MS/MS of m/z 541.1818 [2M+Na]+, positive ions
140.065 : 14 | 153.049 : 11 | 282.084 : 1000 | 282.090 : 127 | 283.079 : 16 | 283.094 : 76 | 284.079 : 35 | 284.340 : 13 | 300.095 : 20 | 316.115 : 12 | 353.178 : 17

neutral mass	259.0957
formula	C13H13N3O3
instrument	Bruker timsTOF Pro 2
collision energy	20 eV
ccs	275.4
